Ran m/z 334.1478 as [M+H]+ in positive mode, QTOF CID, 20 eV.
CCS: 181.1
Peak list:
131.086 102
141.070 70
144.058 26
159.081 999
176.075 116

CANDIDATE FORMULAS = C12H22F3NO6 (+1.8 ppm), C18H23NO3S (+2.0 ppm), C15H25Cl2N3O (+9.2 ppm); 48 CHNOPSFCl formulas within 10 ppm
FORMULA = C18H23NO3S
PRECURSOR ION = C18H24NO3S+
FRAGMENTS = 176.075 C7H14NO2S+, 159.081 C11H11O+, 141.070 C11H9+, 131.086 C10H11+
SMILES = C=CCN(C(=O)C1CC1c1cccc(C)c1)C1CCS(=O)(=O)C1
